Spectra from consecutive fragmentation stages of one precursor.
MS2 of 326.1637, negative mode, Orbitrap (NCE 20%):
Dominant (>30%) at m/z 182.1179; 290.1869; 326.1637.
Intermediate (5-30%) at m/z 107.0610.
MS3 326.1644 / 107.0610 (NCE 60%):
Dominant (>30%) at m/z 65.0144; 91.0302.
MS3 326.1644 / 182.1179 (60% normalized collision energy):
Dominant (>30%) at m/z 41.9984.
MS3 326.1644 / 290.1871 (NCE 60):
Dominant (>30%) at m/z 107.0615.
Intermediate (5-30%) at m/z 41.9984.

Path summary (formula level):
C16H25ClN3O2-, minus C10H18ClNO2 gives C6H7N2-
C16H25ClN3O2-, minus C6H9ClN2 gives C10H16NO2-
C16H25ClN3O2-, minus ClH gives C16H24N3O2-
Adduct: [M+Cl]-
Formula: C16H25N3O2
Smiles: Cc1cnccc1NC(=O)NC(C)(CO)C1CCCCC1
